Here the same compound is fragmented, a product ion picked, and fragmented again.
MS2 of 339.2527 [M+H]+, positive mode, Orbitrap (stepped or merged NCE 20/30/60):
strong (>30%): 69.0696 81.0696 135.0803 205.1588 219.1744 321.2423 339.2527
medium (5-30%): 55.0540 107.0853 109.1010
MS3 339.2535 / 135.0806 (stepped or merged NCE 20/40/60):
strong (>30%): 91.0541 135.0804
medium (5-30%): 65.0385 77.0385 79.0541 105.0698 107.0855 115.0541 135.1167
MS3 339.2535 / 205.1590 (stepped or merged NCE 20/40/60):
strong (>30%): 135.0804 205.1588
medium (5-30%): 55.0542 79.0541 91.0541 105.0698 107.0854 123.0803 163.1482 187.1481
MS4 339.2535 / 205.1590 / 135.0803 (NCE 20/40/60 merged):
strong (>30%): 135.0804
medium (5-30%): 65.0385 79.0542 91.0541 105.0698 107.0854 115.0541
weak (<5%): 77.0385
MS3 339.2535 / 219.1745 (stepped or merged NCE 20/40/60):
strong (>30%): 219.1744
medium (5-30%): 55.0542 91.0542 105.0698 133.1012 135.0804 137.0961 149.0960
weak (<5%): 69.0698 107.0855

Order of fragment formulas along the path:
C20H35O4+, minus C11H24O3 gives C9H11O+
C20H35O4+, minus C6H14O3 gives C14H21O+, minus C5H10 gives C9H11O+
C20H35O4+, minus C5H12O3 gives C15H23O+
Formula: C20H34O4
Smiles: CC1=CC(=O)C2C(C)(C)CCCC2(C)C1CCC(C)(O)C(O)CO
